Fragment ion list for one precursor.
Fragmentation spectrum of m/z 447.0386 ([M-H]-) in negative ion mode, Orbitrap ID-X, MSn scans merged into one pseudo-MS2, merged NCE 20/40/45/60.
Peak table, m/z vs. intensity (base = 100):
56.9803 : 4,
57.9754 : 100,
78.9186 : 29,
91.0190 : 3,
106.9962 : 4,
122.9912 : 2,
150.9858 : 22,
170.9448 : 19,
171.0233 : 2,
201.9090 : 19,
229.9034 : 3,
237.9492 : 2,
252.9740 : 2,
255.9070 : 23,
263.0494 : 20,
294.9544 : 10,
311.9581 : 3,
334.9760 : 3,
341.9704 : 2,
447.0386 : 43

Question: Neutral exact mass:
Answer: 448.0456
Question: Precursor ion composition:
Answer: C20H20BrN2O3S-
Question: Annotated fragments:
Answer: 255.9070 C8H3BrNO2S-; 78.9186 Br-; 57.9754 CNS-
Question: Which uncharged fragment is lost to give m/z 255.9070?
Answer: C12H17NO
Question: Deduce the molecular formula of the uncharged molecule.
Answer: C20H21BrN2O3S
Question: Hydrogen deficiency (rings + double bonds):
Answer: 11
Question: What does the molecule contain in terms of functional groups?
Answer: amide; benzene ring; morpholine; aryl bromide
Question: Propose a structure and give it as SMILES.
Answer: O=C(NC(=S)N1CCOCC1)c1ccc(OCCc2ccccc2)c(Br)c1
